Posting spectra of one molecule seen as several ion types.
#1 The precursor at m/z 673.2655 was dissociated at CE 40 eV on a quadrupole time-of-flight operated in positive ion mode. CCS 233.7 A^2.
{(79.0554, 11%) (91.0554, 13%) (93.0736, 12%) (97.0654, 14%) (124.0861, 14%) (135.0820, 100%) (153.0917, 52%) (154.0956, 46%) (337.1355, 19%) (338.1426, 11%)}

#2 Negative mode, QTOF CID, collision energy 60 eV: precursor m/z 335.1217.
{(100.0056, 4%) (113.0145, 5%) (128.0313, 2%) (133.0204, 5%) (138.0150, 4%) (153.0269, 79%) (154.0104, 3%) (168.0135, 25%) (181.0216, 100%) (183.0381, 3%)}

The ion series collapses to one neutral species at 336.1291 from 673.2655 as [2M+H]+, 336.1290 from 335.1217 as [M-H]-.
FORMULA	C17H18F2N2O3
FRAGMENTS	from the [M-H]- precursor, 181.0216 C8H3F2N2O-, 168.0135 C7H2F2N2O-, 153.0269 C7H3F2N2-, 138.0150 C7H2F2N-, 133.0204 C7H2FN2-
SMILES	O=C1CN(C(=O)C2CC2C2CCOCC2)c2cc(F)c(F)cc2N1
